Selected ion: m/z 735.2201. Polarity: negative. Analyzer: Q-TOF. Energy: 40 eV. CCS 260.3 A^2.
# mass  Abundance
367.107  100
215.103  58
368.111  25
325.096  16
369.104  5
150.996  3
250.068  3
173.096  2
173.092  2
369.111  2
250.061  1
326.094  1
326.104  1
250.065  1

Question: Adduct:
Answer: [2M-H]-
Question: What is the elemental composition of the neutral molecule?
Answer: C17H21ClN2O5
Question: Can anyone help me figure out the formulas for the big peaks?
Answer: 367.107 C17H20ClN2O5-, 325.096 C15H18ClN2O4-, 215.103 C9H15N2O4-
Question: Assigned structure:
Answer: CC(=O)N(CC(=O)O)CC1CN(C(=O)Cc2cccc(Cl)c2)CCO1
